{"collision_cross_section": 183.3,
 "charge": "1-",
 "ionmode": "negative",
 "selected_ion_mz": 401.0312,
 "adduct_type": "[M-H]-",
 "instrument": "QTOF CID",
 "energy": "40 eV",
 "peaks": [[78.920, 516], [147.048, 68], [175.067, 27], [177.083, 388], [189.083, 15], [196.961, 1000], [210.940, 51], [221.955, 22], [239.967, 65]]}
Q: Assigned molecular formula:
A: C19H16BrFN2O2
Q: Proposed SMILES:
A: O=C(NCCc1c[nH]c2ccc(F)cc12)C1COc2ccc(Br)cc21
Q: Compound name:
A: 5-bromo-N-[2-(5-fluoro-1H-indol-3-yl)ethyl]-2,3-dihydro-1-benzofuran-3-carboxamide
